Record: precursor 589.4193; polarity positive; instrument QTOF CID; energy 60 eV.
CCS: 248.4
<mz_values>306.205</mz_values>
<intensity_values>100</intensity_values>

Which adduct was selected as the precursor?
[2M+Na]+
Based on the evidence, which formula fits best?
C16H29NO3
Key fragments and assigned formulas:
306.205 C16H29NNaO3+
